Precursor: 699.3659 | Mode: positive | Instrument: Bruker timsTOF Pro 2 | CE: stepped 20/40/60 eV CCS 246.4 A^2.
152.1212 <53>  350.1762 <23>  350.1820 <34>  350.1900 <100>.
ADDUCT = [2M+H]+
NEUTRAL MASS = 349.1790
FORMULA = C21H23N3O2
GROUPS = amide, methoxy, benzene ring, pyrrolidine, pyrazole
SMILES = n1(C2CCN(C(=O)Cc3cccc4ccc(OC)cc34)C2)cc(C)cn1
